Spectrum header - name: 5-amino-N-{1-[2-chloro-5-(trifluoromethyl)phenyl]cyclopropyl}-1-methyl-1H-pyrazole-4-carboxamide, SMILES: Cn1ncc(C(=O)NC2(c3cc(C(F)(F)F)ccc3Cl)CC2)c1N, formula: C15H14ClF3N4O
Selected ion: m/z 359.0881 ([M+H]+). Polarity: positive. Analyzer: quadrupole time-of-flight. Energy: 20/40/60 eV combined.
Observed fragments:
Peak m/z,Intensity
81.0451,2
82.0292,3
97.0401,4
98.0718,6
115.0549,4
123.0668,4
124.0508,66
133.0453,3
164.0432,5
180.0623,16
181.0528,4
183.0421,5
184.0493,5
199.0127,3
219.0189,3
236.0450,33
260.0996,3
303.1058,3
323.1121,3
359.0886,100
Collision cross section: 186.2
